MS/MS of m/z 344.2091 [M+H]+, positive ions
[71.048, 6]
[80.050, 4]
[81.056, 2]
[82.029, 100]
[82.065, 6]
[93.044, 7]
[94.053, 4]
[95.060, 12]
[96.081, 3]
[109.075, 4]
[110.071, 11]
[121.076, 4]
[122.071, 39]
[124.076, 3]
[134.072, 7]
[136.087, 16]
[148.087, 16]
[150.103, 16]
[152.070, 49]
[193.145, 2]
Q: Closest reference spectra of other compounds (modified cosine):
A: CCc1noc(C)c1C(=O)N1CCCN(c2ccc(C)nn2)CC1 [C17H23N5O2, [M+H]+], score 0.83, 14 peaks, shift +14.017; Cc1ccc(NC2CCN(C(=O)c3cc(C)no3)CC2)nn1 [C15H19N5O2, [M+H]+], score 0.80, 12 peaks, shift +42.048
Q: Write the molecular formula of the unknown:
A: C18H25N5O2
Q: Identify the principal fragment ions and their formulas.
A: 94.053 C5H6N2+, 82.029 C4H4NO+, 80.050 C5H6N+
Q: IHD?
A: 9
Q: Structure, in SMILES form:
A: Cc1ccc(N2CCCN(C(=O)c3c(C)noc3C(C)C)CC2)nn1
Q: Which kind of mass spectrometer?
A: Bruker timsTOF Pro 2
Q: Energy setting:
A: 60 eV
Q: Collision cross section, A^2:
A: 178.1
